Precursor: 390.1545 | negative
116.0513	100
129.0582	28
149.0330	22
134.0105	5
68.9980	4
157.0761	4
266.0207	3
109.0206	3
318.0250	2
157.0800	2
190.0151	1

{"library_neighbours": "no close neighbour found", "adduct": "[M-H]-", "candidate_formulas": "C19H20F3N5O (-0.6 ppm), C14H26FN7OS2 (-1.7 ppm), C13H22F5N5O3 (-6.4 ppm), C21H27Cl2N3 (+9.1 ppm); 103 CHNOPSFCl formulas within 10 ppm", "formula": "C19H20F3N5O", "smiles": "Cn1cc(CNC(=O)N2CCCn3c(cc4ccccc43)C2)c(C(F)(F)F)n1", "instrument": "Bruker timsTOF Pro 2", "collision_energy": "60 eV", "ccs": "188.7"}
